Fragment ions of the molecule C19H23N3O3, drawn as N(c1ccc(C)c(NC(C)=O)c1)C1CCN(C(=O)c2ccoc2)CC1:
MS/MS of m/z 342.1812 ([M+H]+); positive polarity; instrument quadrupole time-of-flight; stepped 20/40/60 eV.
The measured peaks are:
95.0131 (100%) (C5H3O2+)
123.0920 (2%) (C7H11N2+)
124.0396 (5%) (C6H6NO2+)
135.0921 (2%) (C8H11N2+)
165.1023 (3%) (C9H13N2O+)
177.1029 (25%) (C10H13N2O+)
178.0870 (43%) (C10H12NO2+)
300.1712 (3%) (C17H22N3O2+)
342.1816 (12%) (C19H24N3O3+)
Ion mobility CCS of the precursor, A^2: 173.3
